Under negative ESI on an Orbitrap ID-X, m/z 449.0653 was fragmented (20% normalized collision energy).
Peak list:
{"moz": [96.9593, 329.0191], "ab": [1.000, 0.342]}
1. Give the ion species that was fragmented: [M+Cl]-
2. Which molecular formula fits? C20H16F2N4O2S
3. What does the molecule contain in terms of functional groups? aniline nitrogen; sulfonamide; benzene ring; pyridine; aryl fluoride
4. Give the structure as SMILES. Cc1nnc2ccc(S(=O)(=O)N(Cc3ccccc3)c3cc(F)cc(F)c3)cn12
